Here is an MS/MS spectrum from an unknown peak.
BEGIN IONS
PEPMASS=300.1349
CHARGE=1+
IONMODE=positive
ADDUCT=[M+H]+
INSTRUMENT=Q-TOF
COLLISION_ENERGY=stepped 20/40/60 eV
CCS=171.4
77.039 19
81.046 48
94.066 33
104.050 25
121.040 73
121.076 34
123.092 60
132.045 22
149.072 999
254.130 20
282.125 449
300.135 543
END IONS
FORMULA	C16H17N3O3
SMILES	Cc1ccc(NC(=O)c2cnn3c2CCCC3)cc1C(=O)O
